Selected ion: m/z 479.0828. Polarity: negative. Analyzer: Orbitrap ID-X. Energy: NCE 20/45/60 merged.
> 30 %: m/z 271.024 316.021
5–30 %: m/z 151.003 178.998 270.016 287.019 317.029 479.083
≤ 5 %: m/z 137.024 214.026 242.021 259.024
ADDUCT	[M-H]-
CANDIDATE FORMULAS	C21H20O13 (-0.7 ppm), C25H24Cl2F2OS (+1.6 ppm), C17H22ClF5N2O4S (-1.7 ppm), C25H18ClF5O2 (-3.1 ppm), C17H20Cl2F6N4O (-3.7 ppm); 245 CHNOPSFCl formulas within 5 ppm
FORMULA	C21H20O13
FRAGMENTS	317.029 C15H9O8-, 316.021 C15H8O8-, 287.019 C14H7O7-, 271.024 C14H7O6-, 270.016 C14H6O6-
CLASS	Flavonoids / Flavonoid glycosides
NP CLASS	Shikimates and Phenylpropanoids; Flavonoids
SMILES	c1(O)cc(O)c2c(=O)c(OC3OC(CO)C(O)C(O)C3O)c(-c3cc(O)c(O)c(O)c3)oc2c1
NAME	myricetin-3-O-hexoside
